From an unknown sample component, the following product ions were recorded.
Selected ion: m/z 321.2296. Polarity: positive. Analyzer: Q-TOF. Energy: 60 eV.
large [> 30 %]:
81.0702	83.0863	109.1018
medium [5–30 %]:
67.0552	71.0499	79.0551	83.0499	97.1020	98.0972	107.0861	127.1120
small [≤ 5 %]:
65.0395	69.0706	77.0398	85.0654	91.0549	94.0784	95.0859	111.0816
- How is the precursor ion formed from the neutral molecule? [M+H]+
- Molecular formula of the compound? C17H28N4O2
- Give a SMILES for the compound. CC(C)(C(=O)N1CCCC(Cn2cncn2)C1)C1CCOCC1
